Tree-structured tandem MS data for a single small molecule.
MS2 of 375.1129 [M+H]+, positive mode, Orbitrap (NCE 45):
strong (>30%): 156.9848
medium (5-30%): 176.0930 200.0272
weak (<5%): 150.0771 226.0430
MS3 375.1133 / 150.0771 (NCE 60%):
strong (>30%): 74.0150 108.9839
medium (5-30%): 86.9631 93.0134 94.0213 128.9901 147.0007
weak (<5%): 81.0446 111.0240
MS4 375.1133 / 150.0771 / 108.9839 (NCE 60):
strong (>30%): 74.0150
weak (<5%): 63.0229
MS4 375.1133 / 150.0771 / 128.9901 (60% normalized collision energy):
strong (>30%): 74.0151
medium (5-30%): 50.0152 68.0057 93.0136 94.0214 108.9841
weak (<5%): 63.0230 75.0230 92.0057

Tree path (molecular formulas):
C17H17ClFN6O+, minus C11H9ClFNO gives C6H8N5+
Deduce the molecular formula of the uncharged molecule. C17H16ClFN6O
Proposed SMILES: Cn1cnc2c(N3CCN(C(=O)c4ccc(Cl)cc4F)CC3)ncnc21
